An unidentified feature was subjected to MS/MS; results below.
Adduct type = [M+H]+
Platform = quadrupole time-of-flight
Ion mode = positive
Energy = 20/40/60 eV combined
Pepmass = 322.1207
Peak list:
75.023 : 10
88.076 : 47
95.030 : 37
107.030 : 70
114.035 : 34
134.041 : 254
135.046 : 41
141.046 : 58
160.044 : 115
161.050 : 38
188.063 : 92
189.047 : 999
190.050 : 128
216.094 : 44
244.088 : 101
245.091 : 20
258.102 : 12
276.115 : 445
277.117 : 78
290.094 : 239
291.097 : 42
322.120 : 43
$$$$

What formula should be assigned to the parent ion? C15H17FN3O4+
Base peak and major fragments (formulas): 290.094 C14H13FN3O3+, 276.115 C14H15FN3O2+, 244.088 C13H11FN3O+, 189.047 C10H6FN2O+, 160.044 C9H5FN2+
Fragment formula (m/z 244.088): C13H11FN3O+
Observed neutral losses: CH4O (methanol) to 290.094, CH2O2 (formic acid (or H2O + CO)) to 276.115
Determine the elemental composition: C15H16FN3O4
Number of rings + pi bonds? 9
Elucidated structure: COCC(C)(NC(=O)c1ccn(-c2cccc(F)c2)n1)C(=O)O
